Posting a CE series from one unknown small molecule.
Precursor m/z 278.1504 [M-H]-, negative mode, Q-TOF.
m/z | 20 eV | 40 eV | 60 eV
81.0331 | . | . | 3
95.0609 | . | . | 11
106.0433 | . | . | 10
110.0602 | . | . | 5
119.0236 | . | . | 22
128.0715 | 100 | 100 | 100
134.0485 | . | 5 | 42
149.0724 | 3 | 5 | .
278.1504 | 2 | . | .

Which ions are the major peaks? 134.0485 C7H6N2O-, 128.0715 C6H10NO2-, 95.0609 C5H7N2-. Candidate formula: C14H21N3O3. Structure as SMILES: C(C1CC1)N(CC(=O)O)C(=O)Cc1c(C)nn(C)c1C.
